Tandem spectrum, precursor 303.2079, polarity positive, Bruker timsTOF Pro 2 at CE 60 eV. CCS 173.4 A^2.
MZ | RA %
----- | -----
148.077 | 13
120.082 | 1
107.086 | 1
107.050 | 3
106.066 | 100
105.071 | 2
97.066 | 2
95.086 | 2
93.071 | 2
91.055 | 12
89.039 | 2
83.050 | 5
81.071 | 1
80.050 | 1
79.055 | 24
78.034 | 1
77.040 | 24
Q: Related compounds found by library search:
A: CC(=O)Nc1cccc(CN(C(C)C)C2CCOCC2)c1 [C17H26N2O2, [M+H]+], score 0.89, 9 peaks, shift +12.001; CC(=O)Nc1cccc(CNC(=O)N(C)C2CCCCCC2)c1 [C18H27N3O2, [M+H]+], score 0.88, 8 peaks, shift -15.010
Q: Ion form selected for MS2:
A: [M+H]+
Q: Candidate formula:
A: C18H26N2O2
Q: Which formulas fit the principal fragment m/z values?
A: 148.077 C9H10NO+, 106.066 C7H8N+, 91.055 C7H7+, 79.055 C6H7+, 77.040 C6H5+
Q: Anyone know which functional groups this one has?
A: amide; tertiary amine; benzene ring
Q: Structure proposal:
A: CC(=O)Nc1cccc(CN(C)C2C3CCOC3C2(C)C)c1
